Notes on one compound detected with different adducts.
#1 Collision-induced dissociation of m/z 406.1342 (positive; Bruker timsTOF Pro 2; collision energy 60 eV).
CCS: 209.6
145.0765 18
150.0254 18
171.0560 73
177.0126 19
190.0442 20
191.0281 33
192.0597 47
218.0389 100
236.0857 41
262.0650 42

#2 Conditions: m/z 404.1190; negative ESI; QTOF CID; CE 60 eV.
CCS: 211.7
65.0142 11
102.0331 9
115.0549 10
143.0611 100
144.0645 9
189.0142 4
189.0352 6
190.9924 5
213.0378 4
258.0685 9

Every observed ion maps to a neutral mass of 405.1269 from 406.1342 as [M+H]+; 405.1263 from 404.1190 as [M-H]-.
Formula	C21H19N5O2S
Fragments	from the [M+H]+ precursor, 236.0857 C11H14N3OS+, 218.0389 C10H8N3OS+, 192.0597 C9H10N3S+, 191.0281 C9H7N2OS+, 171.0560 C10H7N2O+
Smiles	c1(NC(=O)c2cc(-c3ccccc3)[nH]n2)ccc2nc(N3CCOCC3)sc2c1
